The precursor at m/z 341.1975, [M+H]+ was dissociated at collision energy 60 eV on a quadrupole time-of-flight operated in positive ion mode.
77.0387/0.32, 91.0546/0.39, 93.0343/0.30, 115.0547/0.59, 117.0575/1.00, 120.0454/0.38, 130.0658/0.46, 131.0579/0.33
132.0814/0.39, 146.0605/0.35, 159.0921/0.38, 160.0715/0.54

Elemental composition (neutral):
C19H24N4O2
What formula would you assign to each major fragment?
159.0921 C10H11N2+; 120.0454 C7H6NO+; 91.0546 C7H7+
Groups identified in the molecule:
lactam, methoxy, secondary amine, benzene ring, pyrazole
2D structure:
COc1ccccc1-n1nccc1CNCC1CC(=O)N(C2CC2)C1
